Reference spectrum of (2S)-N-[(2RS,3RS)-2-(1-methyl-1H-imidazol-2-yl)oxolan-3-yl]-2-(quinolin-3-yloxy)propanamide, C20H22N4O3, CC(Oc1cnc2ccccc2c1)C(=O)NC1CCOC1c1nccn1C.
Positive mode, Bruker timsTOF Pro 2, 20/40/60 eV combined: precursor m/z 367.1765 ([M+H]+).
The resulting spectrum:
96.069 | 10 / 109.040 | 5 / 121.077 | 12 / 139.074 | 6 / 148.087 | 7 /
149.071 | 6 / 150.079 | 14 / 151.087 | 12 / 204.114 | 12 / 222.124 | 6 /
223.132 | 8 / 367.177 | 100
Ion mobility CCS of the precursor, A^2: 255.3
